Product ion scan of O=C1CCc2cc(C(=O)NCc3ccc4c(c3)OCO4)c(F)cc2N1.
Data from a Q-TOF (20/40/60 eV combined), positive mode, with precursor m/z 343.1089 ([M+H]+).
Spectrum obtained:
TALL	135.0448	192.0467 [C10H7FNO2+]
MEDIUM	77.0397
SHORT	79.0553	105.0340 [C7H5O+]
